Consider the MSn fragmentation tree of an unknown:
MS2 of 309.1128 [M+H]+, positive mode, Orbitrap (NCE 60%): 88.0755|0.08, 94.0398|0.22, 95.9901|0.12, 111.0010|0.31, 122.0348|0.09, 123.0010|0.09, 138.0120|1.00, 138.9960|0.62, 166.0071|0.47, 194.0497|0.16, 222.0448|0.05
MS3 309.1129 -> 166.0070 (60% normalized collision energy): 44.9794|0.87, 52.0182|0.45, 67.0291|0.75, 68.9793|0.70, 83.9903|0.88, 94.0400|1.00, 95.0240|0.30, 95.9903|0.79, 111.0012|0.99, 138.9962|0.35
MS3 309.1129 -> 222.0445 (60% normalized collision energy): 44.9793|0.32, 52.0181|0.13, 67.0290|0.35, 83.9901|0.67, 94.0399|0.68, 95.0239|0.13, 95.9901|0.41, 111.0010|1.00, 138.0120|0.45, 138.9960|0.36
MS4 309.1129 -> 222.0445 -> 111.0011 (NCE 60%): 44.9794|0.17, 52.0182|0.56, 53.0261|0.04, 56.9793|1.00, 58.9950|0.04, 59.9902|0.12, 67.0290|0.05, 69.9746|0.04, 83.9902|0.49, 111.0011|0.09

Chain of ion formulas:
C12H17N6O2S+ -(C4H9NO)-> C8H8N5OS+
Question: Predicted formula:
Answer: C12H16N6O2S
Question: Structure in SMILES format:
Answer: CCn1nnc2c(SCC(=O)N3CCOCC3)ncnc21
